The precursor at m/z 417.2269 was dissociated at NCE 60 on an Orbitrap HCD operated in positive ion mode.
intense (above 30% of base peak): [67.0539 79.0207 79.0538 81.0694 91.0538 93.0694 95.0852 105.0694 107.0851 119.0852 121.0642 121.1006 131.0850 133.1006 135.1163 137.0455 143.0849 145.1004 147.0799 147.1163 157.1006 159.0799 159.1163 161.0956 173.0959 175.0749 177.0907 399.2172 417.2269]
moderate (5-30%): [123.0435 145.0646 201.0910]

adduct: [M+H]+
formula: C24H32O6
class: Lipids and lipid-like molecules / Steroids and steroid derivatives
smiles: OC1CCC2(C)C(CCC3C2C(=O)C(O)C2(C)C(c4ccc(=O)oc4)CCC32O)C1
